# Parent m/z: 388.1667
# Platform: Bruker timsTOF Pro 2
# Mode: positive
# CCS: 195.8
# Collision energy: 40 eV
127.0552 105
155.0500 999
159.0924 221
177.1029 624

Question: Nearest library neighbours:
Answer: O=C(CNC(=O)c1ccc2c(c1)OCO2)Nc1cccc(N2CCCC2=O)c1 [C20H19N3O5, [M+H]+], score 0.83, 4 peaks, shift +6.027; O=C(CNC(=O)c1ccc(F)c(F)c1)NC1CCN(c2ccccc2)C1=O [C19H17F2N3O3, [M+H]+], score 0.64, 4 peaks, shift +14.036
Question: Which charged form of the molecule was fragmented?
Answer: [M+H]+
Question: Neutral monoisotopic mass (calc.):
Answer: 387.1583
Question: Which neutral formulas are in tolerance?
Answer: C17H26ClF4NO2 (+1.6 ppm), C23H21N3O3 (+2.9 ppm), C16H18FN9O2 (+6.9 ppm); 95 CHNOPSFCl formulas within 10 ppm
Question: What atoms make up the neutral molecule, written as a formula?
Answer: C23H21N3O3
Question: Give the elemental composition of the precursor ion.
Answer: C23H22N3O3+
Question: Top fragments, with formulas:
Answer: 177.1029 C10H13N2O+, 159.0924 C10H11N2+, 155.0500 C11H7O+, 127.0552 C10H7+
Question: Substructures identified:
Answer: amide; lactam; benzene ring
Question: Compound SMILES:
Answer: O=C(CNC(=O)c1ccc2ccccc2c1)Nc1ccccc1N1CCCC1=O
Question: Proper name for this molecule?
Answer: 2-[(naphthalen-2-yl)formamido]-N-[2-(2-oxopyrrolidin-1-yl)phenyl]acetamide
